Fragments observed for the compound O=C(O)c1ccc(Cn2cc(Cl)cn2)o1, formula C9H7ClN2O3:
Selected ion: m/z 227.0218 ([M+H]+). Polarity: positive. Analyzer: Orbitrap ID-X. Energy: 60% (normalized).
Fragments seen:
m/e, INTENSITY [%]
50.0149, 2
51.0227, 29
53.0383, 9
69.0331, 23
79.0174, 100
97.0280, 27
125.0229, 17
